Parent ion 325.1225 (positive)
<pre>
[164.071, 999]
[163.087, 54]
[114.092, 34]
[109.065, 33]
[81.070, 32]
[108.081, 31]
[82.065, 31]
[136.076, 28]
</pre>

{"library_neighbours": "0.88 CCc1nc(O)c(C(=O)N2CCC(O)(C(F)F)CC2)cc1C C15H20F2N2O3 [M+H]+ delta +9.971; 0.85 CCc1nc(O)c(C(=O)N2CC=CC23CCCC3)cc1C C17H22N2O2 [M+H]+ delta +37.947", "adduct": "[M+H]+", "neutral_mass": "324.1144", "candidate_formulas": "C13H25O5PS (-2.5 ppm), C15H20N2O4S (+2.6 ppm), C8H15ClF2N10 (+4.5 ppm), C10H18F2N6O2S (-8.6 ppm); 60 CHNOPSFCl formulas within 10 ppm", "formula": "C15H20N2O4S", "fragments": "164.071 C9H10NO2+; 163.087 C9H11N2O+; 109.065 C7H9O+; 108.081 C7H10N+; 81.070 C6H9+", "rdbe": "7", "smiles": "CCc1nc(O)c(C(=O)N2CC(C3CS(=O)(=O)C3)C2)cc1C", "instrument": "Bruker timsTOF Pro 2", "collision_energy": "40 eV", "ccs": "176.3"}
